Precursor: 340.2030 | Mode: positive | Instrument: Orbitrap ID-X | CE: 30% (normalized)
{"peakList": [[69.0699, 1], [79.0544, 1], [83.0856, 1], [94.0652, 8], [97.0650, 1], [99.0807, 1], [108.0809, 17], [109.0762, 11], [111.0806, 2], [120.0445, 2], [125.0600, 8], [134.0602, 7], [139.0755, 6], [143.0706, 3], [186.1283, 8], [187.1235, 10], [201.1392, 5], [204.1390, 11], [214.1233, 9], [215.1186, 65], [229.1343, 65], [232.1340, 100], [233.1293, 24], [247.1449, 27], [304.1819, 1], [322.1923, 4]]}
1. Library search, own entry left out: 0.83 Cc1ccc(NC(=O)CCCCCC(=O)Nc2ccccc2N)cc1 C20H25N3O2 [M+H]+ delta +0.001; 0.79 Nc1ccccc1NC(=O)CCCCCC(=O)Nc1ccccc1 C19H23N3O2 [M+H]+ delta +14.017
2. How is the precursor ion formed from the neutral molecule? [M+H]+
3. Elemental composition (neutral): C20H25N3O2
4. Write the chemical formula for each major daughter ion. 247.1449 C14H19N2O2+, 232.1340 C14H18NO2+, 229.1343 C14H17N2O+, 215.1186 C13H15N2O+, 108.0809 C7H10N+
